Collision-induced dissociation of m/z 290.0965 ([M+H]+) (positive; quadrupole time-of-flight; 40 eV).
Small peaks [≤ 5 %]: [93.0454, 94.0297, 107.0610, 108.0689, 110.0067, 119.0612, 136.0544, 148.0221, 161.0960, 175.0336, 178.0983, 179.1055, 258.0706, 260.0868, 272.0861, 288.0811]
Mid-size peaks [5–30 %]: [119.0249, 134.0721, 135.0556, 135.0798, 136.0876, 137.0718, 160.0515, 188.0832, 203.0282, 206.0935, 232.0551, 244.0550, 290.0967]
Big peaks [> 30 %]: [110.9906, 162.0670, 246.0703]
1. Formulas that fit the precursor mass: C8H14F3N3O5 (+2.3 ppm), C14H15N3O2S (+2.5 ppm), C11H19ClF3NS (+4.6 ppm), C11H14ClF2N5 (-4.7 ppm), C8H15ClF3N5O (-8.6 ppm); 38 CHNOPSFCl formulas within 10 ppm
2. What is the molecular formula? C14H15N3O2S
3. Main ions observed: 246.0703 C12H12N3OS+, 244.0550 C12H10N3OS+, 162.0670 C8H8N3O+, 137.0718 C7H9N2O+, 110.9906 C5H3OS+
4. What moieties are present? amide; pyridine; morpholine; thiophene
5. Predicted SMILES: N(C(=O)c1cccs1)c1ccc(N2CCOCC2)nc1
